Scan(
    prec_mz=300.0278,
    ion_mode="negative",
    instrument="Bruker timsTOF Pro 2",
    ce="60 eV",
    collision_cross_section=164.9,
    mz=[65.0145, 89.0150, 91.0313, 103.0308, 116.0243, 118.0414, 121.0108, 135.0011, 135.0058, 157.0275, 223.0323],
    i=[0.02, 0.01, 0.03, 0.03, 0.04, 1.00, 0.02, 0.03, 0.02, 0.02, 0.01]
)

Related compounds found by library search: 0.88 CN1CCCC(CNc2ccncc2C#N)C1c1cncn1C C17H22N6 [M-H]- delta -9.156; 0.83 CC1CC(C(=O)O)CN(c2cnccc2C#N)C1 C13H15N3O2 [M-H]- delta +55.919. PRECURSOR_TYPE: [M-H]-. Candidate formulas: C11H12FN3O2S2 (-1.4 ppm), C6H13ClFN7S2 (+1.4 ppm), C14H11N3OS2 (+2.4 ppm), C11H4FN7O3 (-3.0 ppm), C6H12F4NO6P (+4.1 ppm); 61 CHNOPSFCl formulas within 10 ppm. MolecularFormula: C14H11N3OS2. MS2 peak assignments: 118.0414 C6H4N3-; 116.0243 C6H2N3-; 91.0313 C5H3N2-. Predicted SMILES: N#Cc1cnccc1NC(=O)C1SCCc2sccc21. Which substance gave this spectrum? N-(3-cyanopyridin-4-yl)-4H,6H,7H-thieno[3,2-c]thiopyran-4-carboxamide.
